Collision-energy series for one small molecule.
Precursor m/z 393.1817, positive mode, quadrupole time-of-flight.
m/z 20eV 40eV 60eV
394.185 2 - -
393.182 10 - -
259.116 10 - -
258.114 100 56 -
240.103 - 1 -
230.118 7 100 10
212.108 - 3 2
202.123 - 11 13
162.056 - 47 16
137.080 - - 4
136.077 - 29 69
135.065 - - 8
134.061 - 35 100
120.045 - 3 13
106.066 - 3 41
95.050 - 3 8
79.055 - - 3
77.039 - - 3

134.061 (C8H8NO+) becomes the base peak at high energy, while 258.114 (C15H16NO3+) holds that role at low energy.
1. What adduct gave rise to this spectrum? [M+H]+
2. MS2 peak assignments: 258.114 C15H16NO3+, 230.118 C14H16NO2+, 202.123 C13H16NO+, 162.056 C9H8NO2+, 136.077 C8H10NO+, 134.061 C8H8NO+, 120.045 C7H6NO+, 106.066 C7H8N+
3. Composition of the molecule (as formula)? C23H24N2O4
4. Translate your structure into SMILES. O=C(C1CCC(C(=O)N2CCOc3ccccc32)C1)N1CCOc2ccccc21
